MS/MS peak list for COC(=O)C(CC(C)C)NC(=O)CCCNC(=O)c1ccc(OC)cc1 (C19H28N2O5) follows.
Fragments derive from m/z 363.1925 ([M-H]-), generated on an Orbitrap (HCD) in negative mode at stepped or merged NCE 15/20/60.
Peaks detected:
- Big peaks (> 30 %): 41.998 287.174 331.164
- Mid-size peaks (5–30 %): 150.055 151.039 179.118 202.086
- Small peaks (≤ 5 %): 66.034 123.032 124.112 204.101
